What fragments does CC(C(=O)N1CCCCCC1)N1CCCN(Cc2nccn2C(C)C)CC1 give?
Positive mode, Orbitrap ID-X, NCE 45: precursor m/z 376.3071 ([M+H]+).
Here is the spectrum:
81.0447 (26), 96.0808 (26), 112.0995 (35), 123.0917 (100), 139.1230 (67), 197.1648 (68), 249.2074 (27), 266.2226 (82)
